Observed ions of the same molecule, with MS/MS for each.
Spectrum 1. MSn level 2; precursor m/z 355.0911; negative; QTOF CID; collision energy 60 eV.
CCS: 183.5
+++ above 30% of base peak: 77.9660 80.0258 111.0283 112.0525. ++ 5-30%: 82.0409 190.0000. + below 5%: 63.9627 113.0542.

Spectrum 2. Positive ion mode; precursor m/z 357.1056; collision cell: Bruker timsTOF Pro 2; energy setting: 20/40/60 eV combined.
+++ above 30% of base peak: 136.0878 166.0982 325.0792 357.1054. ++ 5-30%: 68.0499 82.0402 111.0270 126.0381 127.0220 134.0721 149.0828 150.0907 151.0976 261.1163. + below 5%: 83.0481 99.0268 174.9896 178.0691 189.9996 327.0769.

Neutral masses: 356.0984 from 355.0911 as [M-H]-; 356.0983 from 357.1056 as [M+H]+.
FORMULA: C14H20N4O3S2
FRAGMENTS: from the [M-H]- precursor, 190.0000 C6H8NO2S2-, 112.0525 C4H6N3O-, 111.0283 C6H7S-, 80.0258 C3H2N3-, 77.9660 NO2S-
SMILES: COCc1nc2n(n1)CCCC2NS(=O)(=O)c1cc(C)c(C)s1
